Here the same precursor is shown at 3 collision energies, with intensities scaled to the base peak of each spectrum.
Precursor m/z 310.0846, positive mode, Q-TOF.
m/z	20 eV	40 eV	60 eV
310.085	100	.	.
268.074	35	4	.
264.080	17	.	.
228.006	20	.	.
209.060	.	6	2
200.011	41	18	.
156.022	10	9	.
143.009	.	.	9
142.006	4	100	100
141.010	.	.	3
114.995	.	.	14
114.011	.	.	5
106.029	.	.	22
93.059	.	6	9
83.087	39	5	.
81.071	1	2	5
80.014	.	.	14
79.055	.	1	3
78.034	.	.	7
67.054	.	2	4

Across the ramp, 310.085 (C15H17ClNO4+) is the base peak at the low end and 142.006 (C6H5ClNO+) at the high end.
Question: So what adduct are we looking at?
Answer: [M+H]+
Question: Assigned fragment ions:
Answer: 268.074 C13H15ClNO3+, 264.080 C14H15ClNO2+, 228.006 C9H7ClNO4+, 200.011 C8H7ClNO3+, 156.022 C7H7ClNO+, 142.006 C6H5ClNO+, 106.029 C6H4NO+, 83.087 C6H11+
Question: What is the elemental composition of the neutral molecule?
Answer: C15H16ClNO4
Question: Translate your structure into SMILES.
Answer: O=C(O)COc1ccc(NC(=O)CC2C=CCC2)cc1Cl
